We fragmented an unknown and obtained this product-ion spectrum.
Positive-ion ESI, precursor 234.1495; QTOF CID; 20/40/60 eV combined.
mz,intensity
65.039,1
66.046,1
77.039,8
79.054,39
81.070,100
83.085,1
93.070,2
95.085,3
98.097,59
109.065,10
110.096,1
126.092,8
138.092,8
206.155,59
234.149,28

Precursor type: [M+H-CH3OH]+
Molecule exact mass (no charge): 265.1678
Report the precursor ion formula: C14H20NO2+
Base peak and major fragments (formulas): 206.155 C13H20NO+, 109.065 C7H9O+, 98.097 C6H12N+, 81.070 C6H9+, 79.054 C6H7+
Can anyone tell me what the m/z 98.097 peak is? C6H12N+
Which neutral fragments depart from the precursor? CO (carbon monoxide) to 206.155
Empirical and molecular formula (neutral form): C15H23NO3
Double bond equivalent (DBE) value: 5
Functional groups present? ester; amide; methoxy
Q: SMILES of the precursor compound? COC(=O)C1(CNC(=O)C2CC=CCC2)CCCC1
Name: methyl 1-{[(cyclohex-3-en-1-yl)formamido]methyl}cyclopentane-1-carboxylate
